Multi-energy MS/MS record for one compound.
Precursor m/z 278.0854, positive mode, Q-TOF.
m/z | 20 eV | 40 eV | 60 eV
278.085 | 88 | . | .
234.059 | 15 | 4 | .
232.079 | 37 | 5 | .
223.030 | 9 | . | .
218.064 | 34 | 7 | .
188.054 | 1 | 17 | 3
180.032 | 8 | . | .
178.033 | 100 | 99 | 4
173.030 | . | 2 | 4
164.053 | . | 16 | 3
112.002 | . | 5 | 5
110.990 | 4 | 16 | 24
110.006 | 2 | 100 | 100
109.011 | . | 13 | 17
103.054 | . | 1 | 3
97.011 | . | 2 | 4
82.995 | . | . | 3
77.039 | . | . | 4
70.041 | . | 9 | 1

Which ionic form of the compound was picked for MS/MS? [M+H]+
What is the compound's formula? C14H15NO3S
2D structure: c1(-c2cccs2)nc(CC(=O)OCC(=C)C)c(C)o1
Can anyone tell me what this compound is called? 2-methylprop-2-en-1-yl 2-[5-methyl-2-(thiophen-2-yl)-1,3-oxazol-4-yl]acetate
